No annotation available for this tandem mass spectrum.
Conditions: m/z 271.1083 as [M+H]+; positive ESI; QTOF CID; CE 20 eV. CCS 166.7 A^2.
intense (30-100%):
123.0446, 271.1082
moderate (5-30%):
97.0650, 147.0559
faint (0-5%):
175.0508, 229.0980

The [M+H]+ assignment implies a neutral mass of 271.1083 - 1.0073 = 270.1010 Da.
At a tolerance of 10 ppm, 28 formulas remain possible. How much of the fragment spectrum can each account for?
C15H14N2O3 +2.2 ppm, 100%
C9H15N6O2P +6.0 ppm, 100%
C8H11FN8O2 +7.9 ppm, 100%
Result: C15H14N2O3 (+2.2 ppm, RDBE 10). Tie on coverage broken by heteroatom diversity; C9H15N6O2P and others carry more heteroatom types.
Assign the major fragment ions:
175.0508 C9H7N2O2+, loss of C6H8O
147.0559 C8H7N2O+, loss of C7H8O2
123.0446 C7H7O2+, loss of C8H8N2O
97.0650 C6H9O+, loss of C9H6N2O2
The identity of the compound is Cc1cc(C(=O)Nc2ccc3c(c2)CC(=O)N3)c(C)o1, formula C15H14N2O3.
